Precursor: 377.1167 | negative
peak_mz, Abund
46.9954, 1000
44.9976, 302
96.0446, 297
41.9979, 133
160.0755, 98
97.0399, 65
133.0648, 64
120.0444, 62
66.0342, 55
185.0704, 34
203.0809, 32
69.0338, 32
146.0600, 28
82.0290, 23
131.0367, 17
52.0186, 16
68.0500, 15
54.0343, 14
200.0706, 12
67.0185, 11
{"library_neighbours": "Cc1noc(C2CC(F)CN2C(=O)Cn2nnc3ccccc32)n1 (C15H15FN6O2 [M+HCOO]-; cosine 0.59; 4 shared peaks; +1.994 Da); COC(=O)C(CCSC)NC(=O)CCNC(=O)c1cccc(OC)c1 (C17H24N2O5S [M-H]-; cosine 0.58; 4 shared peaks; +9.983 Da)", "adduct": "[M+HCOO]-", "neutral_mass": "332.1195", "formula": "C17H20N2O3S", "smiles": "CSCCC(NC(=O)c1ccccc1)C(=O)NCc1ccco1", "instrument": "Orbitrap ID-X", "collision_energy": "60% (normalized)"}
